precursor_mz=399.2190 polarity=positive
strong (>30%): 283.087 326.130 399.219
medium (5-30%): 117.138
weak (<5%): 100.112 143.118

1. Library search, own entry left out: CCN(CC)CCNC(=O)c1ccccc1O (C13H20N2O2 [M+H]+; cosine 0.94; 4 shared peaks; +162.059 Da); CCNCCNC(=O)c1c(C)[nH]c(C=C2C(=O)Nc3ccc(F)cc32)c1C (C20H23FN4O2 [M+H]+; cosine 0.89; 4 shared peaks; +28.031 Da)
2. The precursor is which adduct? [M+H]+
3. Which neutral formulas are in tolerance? C22H27FN4O2 (-0.2 ppm), C15H27FN10S (-1.9 ppm), C16H33Cl2FN6 (-2.6 ppm); 35 CHNOPSFCl formulas within 5 ppm
4. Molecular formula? C22H27FN4O2
5. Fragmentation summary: 326.130 C18H17FN3O2+; 283.087 C16H12FN2O2+; 117.138 C6H17N2+
6. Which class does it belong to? Indolines
7. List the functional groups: amide; lactam; tertiary amine; benzene ring; aryl fluoride
8. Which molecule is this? Sunitinib
9. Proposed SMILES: CCN(CC)CCNC(=O)c1c(C)[nH]c(C=C2C(=O)Nc3ccc(F)cc32)c1C
10. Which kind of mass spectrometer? Orbitrap ID-X
11. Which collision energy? 20% (normalized)
